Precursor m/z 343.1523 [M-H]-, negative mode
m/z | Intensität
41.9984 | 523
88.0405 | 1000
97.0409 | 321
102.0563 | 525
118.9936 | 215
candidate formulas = C16H20N6O3 (-0.3 ppm), C24H24S (-0.9 ppm), C13H26F2N2O4S (+4.2 ppm); 29 CHNOPSFCl formulas within 5 ppm
formula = C16H20N6O3
diagnostic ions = 41.9984 = cyanate
smiles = c1ccc(-c2nnnn2CC(=O)N2CCN(C(=O)COC)CC2)cc1
instrument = Orbitrap ID-X
collision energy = NCE 60
